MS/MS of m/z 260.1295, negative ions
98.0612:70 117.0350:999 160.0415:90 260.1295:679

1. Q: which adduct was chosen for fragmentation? [M-H]-
2. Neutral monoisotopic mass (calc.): 261.1365
3. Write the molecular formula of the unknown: C15H19NO3
4. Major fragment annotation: 160.0415 C9H6NO2-; 117.0350 C8H5O-; 98.0612 C5H8NO-
5. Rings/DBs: 7
6. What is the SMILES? c1oc2ccccc2c1C(=O)NC(C)(CC)CCO
7. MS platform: Bruker timsTOF Pro 2
8. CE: stepped 20/40/60 eV
9. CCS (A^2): 161.8
